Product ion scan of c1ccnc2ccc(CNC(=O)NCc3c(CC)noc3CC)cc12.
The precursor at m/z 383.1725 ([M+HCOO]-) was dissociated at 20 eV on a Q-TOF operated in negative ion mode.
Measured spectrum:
strong [over 30%]: [157.0767 [C10H9N2-] / 200.0823 [C11H10N3O-] / 337.1664 [C19H21N4O2-]]
weak [up to 5%]: [383.1711]
Collision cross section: 206.4
